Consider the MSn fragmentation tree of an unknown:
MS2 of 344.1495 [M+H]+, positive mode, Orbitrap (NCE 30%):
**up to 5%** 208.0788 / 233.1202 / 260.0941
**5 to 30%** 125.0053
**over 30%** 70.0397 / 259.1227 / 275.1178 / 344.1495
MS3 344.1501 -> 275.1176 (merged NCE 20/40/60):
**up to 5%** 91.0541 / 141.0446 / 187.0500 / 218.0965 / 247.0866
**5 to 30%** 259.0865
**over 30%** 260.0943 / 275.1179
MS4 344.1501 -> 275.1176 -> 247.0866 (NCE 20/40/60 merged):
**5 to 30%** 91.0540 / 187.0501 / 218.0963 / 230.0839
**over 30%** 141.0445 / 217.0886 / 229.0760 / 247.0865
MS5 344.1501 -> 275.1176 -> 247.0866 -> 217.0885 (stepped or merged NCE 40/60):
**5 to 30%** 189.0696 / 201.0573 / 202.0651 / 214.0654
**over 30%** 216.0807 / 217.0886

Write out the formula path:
C20H18N5O+ -(C2H3N3)-> C18H15N2O+ -(C2H4)-> C16H11N2O+ -(NO)-> C16H11N+
{"formula": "C20H17N5O", "smiles": "n1(NC(=O)c2cc(-c3ccc(CC)cc3)nc3ccccc23)cnnc1"}
